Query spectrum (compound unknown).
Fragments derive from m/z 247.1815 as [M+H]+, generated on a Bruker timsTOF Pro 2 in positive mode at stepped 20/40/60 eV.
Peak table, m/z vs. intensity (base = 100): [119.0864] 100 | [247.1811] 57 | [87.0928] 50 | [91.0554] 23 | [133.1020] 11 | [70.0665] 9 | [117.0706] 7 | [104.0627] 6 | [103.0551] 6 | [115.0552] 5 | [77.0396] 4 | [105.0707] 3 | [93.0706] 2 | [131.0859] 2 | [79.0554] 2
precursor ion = C15H23N2O+
fragments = 133.1020 C10H13+; 119.0864 C9H11+; 91.0554 C7H7+; 87.0928 C4H11N2+; 70.0665 C4H8N+
diagnostic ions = 91.0554 = benzyl/tropylium, 77.0396 = phenyl, 70.0665 = pyrrolinium (proline/pyrrolidine immonium)
formula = C15H22N2O
smiles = Cc1ccc(CCC(=O)N2CCC(N)C2)c(C)c1
